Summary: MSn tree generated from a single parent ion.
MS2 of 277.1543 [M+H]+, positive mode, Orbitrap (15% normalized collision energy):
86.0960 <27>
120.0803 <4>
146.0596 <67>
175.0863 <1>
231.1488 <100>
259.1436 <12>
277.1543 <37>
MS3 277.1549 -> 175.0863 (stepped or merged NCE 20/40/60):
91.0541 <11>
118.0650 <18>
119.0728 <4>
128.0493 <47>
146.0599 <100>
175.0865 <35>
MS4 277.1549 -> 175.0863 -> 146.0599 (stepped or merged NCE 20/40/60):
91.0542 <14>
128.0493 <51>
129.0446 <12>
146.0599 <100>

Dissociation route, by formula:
C15H21N2O3+ -(C5H10O2)-> C10H11N2O+ -(CH3N)-> C9H8NO+
So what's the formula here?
C15H20N2O3
Structure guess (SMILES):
CC(C)CC(NC(=O)N1CCc2ccccc21)C(=O)O
Any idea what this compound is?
(Indoline-1-carbonyl)-L-leucine
